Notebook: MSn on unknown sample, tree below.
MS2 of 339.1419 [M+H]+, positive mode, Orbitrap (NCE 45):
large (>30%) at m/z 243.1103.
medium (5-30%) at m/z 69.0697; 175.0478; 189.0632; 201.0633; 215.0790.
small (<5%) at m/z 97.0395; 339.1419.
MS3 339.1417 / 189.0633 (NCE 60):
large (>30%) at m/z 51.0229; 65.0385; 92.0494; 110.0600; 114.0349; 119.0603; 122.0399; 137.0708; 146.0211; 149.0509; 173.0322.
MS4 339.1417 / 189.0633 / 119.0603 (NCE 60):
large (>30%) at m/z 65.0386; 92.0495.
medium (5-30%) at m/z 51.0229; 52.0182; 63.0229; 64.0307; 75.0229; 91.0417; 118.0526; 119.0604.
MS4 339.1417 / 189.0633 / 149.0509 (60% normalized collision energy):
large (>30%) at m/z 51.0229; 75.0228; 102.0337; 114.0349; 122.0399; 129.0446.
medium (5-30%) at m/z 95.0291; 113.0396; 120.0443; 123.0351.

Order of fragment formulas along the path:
C16H18F3N4O+, minus C8H10N2O gives C8H8F3N2+, minus CHF3 gives C7H7N2+
C16H18F3N4O+, minus C8H10N2O gives C8H8F3N2+, minus F2H2 gives C8H6FN2+
Q: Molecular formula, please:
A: C16H17F3N4O
Q: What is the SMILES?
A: FC(F)(F)c1cc(N2CCC(COc3cnccn3)CC2)ccn1
